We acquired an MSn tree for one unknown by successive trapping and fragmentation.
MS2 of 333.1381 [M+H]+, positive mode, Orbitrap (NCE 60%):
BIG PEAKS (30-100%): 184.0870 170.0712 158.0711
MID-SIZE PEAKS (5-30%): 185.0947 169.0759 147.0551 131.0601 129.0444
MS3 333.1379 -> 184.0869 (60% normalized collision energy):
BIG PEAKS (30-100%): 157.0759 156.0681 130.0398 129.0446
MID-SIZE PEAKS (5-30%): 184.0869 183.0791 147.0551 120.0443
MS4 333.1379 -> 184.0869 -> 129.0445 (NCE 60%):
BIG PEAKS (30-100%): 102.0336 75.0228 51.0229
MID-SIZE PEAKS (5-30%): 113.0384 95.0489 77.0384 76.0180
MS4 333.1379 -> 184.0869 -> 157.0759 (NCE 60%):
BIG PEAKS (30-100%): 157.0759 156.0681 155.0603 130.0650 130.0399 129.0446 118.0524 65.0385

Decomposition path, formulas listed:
C16H21N4O2S+ -(C5H11NO2S)-> C11H10N3+ -(C3H5N)-> C8H5N2+
C16H21N4O2S+ -(C5H11NO2S)-> C11H10N3+ -(CHN)-> C10H9N2+
Deduce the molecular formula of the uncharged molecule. C16H20N4O2S
Structure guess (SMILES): CN(CC1CN(c2cnc3ccccc3n2)C1)S(=O)(=O)C1CC1
